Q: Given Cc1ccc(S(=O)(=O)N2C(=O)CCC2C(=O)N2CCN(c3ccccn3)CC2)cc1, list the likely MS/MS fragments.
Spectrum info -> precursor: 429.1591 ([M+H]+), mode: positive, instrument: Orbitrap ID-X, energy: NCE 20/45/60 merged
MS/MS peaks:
dominant, over 30%: 429.1587,155.0160,119.0602,109.0646,91.0540
intermediate, 5 to 30%: 211.0089,121.0759,120.0679,107.0602,95.0602,65.0384
minor, up to 5%: 190.0975
